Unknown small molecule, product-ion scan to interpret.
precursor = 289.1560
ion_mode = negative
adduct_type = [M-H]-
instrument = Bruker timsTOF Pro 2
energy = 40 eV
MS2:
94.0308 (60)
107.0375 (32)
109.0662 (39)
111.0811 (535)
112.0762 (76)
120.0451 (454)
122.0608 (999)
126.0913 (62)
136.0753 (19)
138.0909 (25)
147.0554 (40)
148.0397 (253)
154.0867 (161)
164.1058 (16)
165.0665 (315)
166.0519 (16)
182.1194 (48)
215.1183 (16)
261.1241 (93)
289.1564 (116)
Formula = C16H22N2O3
Smiles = O=C(CCc1ccc(=O)[nH]c1)N1CCC(O)C12CCCC2
